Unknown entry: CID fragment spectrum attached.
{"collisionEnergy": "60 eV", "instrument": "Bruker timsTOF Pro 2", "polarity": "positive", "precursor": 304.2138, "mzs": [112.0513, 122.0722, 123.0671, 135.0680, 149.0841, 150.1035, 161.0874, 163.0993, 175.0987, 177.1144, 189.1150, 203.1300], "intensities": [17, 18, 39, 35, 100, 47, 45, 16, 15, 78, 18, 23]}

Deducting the [M+H]+ adduct from the precursor gives 304.2138 - 1.0073 = 303.2065 Da.
With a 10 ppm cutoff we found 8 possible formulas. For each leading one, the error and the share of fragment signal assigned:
C13H26FN5O2 -1.7 ppm, 34%
C16H25N5O +2.0 ppm, 90%
C14H30N3O2P -3.4 ppm, 41%
C15H30ClN3O -4.0 ppm, 22%
Looks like C16H25N5O is the answer: fragments fit, +2.0 ppm, RDBE 7.
Fragment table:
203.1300 C11H15N4+, loss of C5H11NO
189.1150 C10H13N4+, loss of C6H13NO
177.1144 C9H13N4+, loss of C7H13NO
163.0993 C8H11N4+, loss of C8H15NO
150.1035 C8H12N3+, loss of C8H14N2O
149.0841 C7H9N4+, loss of C9H17NO
135.0680 C6H7N4+, loss of C10H19NO
123.0671 C5H7N4+, loss of C11H19NO
122.0722 C6H8N3+, loss of C10H18N2O
Pretty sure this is CN(C)C(=O)C1CCCN(c2cc(NCC3CC3)ncn2)C1 - formula checks out as C16H25N5O.
